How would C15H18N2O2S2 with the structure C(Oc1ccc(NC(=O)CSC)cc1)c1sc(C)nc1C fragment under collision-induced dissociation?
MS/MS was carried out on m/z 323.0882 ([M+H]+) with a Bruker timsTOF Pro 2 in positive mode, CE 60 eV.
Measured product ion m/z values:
HIGH [over 30%]:
126.0377 [C6H8NS+] 127.0457 [C6H9NS+]
MID [5 to 30%]:
70.9963 [C3H3S+] 85.0118
LOW [up to 5%]:
94.0658 [C6H8N+] 112.0222 [C5H6NS+]
